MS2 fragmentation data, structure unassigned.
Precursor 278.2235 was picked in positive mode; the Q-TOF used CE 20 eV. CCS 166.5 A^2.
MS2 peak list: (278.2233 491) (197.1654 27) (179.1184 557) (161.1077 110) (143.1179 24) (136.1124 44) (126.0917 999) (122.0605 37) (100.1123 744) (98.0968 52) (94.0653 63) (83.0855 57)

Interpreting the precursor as [M+H]+ gives M = 278.2235 - 1.0073, i.e. 277.2162 Da.
10 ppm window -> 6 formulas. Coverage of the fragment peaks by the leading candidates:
C13H28FN3O2 -1.2 ppm, 32%
C16H27N3O +2.9 ppm, 100%
C9H24FN9 +8.5 ppm, 35%
C13H31N3OS -9.2 ppm, 32%
Scoring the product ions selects C16H27N3O (mass error +2.9 ppm, RDBE 5).
Given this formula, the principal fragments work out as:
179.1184 C10H15N2O+, loss of C6H13N
161.1077 C10H13N2+, loss of C6H15NO
136.1124 C9H14N+, loss of C7H14N2O
126.0917 C7H12NO+, loss of C9H16N2
122.0605 C7H8NO+, loss of C9H20N2
100.1123 C6H14N+, loss of C10H14N2O
98.0968 C6H12N+, loss of C10H16N2O
94.0653 C6H8N+, loss of C10H20N2O
83.0855 C6H11+, loss of C10H17N3O
Matched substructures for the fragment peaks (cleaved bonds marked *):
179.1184 *C(=O)NC(C)CCc1cccn1C
136.1124 *C(C)CCc1cccn1C
126.0917 *C(=O)N1CCCCCC1
100.1123 *N1CCCCCC1
The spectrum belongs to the C16H27N3O compound CC(CCc1cccn1C)NC(=O)N1CCCCCC1.
